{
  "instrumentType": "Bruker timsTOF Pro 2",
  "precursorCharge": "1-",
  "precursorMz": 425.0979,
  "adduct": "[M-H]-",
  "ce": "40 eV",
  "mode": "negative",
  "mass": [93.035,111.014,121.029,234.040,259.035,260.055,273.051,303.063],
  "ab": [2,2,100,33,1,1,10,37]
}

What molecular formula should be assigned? C22H19FN2O4S. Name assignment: 3-fluoro-N-[5-(8-hydroxy-2,3,4,5-tetrahydro-1,4-benzoxazepine-4-carbonyl)-4-methylthiophen-2-yl]benzamide. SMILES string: Cc1cc(NC(=O)c2cccc(F)c2)sc1C(=O)N1CCOc2cc(O)ccc2C1.
